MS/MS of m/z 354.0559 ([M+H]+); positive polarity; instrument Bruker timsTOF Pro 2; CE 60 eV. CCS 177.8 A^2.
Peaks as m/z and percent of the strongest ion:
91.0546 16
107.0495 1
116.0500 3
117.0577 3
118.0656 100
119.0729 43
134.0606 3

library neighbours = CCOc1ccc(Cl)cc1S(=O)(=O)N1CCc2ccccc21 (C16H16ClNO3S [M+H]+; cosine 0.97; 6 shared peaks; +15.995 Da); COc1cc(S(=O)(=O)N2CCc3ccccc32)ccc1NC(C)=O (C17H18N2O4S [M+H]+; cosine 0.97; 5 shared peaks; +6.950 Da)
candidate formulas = C16H16ClNO4S (-0.7 ppm), C14H7N7O5 (-6.4 ppm), C19H12ClNO4 (+8.9 ppm), C18H12NO5P (+9.4 ppm), C11H22Cl2FNO2S2 (+9.4 ppm); 123 CHNOPSFCl formulas within 10 ppm
formula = C16H16ClNO4S
groups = methoxy; aniline nitrogen; sulfonamide; benzene ring; aryl chloride
smiles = COc1cc(S(=O)(=O)N2CCc3ccccc32)c(OC)cc1Cl
name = 1-(4-chloro-2,5-dimethoxybenzenesulfonyl)-2,3-dihydro-1H-indole
